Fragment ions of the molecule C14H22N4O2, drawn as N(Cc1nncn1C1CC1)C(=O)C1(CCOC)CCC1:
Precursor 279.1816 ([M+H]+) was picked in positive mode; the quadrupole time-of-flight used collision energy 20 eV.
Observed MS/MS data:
279.1823 | 100
141.0915 | 90
113.0965 | 78
81.0702 | 48
153.1140 | 43
247.1560 | 18
83.0858 | 8
124.0874 | 8
261.1714 | 5
79.0546 | 4
122.0713 | 4
